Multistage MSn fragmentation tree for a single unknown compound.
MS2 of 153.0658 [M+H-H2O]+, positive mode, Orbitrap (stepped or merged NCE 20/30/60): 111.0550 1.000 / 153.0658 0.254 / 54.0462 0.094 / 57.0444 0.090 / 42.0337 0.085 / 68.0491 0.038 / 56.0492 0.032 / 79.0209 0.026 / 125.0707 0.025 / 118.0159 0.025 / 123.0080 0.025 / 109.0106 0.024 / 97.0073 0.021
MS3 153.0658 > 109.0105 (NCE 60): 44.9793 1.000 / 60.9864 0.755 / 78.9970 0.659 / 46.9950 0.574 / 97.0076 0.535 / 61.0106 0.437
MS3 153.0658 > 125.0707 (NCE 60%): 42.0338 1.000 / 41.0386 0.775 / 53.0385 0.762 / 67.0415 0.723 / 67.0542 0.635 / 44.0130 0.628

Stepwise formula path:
C7H9N2O2+ -(CO)-> C6H9N2O+
{"formula": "C7H10N2O3", "smiles": "CC1=NNC(=O)C1CCC(=O)O"}
